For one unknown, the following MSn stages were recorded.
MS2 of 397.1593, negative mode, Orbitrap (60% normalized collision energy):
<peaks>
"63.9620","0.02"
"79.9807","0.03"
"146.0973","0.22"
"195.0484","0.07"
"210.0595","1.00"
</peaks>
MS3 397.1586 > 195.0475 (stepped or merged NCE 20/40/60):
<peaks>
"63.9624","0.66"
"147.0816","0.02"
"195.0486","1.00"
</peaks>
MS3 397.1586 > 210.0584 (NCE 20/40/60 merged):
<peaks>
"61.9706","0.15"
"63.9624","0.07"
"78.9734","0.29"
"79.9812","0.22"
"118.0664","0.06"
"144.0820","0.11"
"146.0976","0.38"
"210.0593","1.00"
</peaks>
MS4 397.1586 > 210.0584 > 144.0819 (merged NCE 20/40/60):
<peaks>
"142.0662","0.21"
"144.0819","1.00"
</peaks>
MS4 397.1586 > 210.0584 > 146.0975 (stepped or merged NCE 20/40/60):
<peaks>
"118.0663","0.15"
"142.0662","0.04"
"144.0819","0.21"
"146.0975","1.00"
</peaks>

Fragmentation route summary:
C22H25N2O3S- -(C12H14N2O)-> C10H11O2S-
C22H25N2O3S- -(C12H13NO)-> C10H12NO2S- -(H2O2S)-> C10H10N-
C22H25N2O3S- -(C12H13NO)-> C10H12NO2S- -(O2S)-> C10H12N-
{"adduct": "[M-H]-", "formula": "C22H26N2O3S", "smiles": "c1c(S(=O)(=O)NCC2CC(=O)N(c3ccc(C)cc3)C2)ccc2c1CCCC2"}
